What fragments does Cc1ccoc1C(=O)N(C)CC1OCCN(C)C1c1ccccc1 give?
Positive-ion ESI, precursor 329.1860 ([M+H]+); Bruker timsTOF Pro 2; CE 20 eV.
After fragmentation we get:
- Abundant, above 30% of base peak: 152.071 190.123 329.187 109.029
- Less abundant, 5-30%: 166.087 256.134 188.108
- Low abundance, below 5%: 99.068
CCS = 179.2
